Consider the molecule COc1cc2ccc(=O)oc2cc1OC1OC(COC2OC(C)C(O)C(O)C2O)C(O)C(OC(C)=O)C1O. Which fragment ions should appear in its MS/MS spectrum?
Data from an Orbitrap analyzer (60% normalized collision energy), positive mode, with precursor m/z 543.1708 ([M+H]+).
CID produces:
193.0497; 100 / 133.0284; 18 / 178.0263; 9 / 71.0491; 8 / 85.0283; 7 / 137.0597; 4 / 165.0548; 3 / 149.0598; 2
